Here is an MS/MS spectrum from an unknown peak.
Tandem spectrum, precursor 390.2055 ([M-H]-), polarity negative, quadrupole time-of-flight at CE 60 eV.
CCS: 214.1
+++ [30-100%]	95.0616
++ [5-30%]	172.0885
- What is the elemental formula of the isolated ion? C21H24N7O-
- Give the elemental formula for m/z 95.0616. C5H7N2-
- what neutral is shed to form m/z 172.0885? C11H14N4O
- What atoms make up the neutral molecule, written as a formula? C21H25N7O
- Rings/DBs: 13
- Can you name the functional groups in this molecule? amide; tertiary amine; pyridine; piperazine; pyrazole
- Which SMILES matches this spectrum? Cc1cc(C)n(-c2ccc(C(=O)Nc3ccc(N4CCN(C)CC4)nc3)cn2)n1
